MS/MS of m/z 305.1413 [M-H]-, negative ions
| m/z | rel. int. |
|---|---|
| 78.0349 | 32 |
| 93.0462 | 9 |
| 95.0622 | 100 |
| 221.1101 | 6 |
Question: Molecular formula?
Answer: C18H18N4O
Question: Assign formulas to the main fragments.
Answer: 95.0622 C5H7N2-; 93.0462 C5H5N2-; 78.0349 C5H4N-
Question: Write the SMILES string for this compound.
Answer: Cc1[nH]nc(C(=O)Nc2ccc(Cc3ccncc3)cc2)c1C
Question: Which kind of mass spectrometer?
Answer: Bruker timsTOF Pro 2
Question: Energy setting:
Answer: 60 eV
Question: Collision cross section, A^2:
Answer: 184.7
